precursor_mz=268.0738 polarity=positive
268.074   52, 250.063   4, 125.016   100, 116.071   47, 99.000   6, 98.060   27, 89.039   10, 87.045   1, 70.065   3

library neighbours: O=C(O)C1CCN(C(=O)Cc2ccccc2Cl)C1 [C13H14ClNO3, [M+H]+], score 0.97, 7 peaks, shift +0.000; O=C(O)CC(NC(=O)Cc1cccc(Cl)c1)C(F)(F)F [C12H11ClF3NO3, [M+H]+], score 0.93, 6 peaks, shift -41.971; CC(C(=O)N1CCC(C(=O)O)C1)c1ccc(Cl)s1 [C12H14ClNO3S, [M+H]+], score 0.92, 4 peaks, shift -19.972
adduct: [M+H]+
formula: C13H14ClNO3
precursor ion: C13H15ClNO3+
fragments: 250.063 C13H13ClNO2+, 125.016 C7H6Cl+, 116.071 C5H10NO2+, 98.060 C5H8NO+, 89.039 C7H5+, 70.065 C4H8N+
neutral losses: H2O (water) to 250.063
rdbe: 7
groups: carboxylic acid; amide; benzene ring; pyrrolidine; aryl chloride
smiles: O=C(O)C1CCN(C(=O)Cc2cccc(Cl)c2)C1
instrument: Bruker timsTOF Pro 2
collision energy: 20/40/60 eV combined
ccs: 160.2
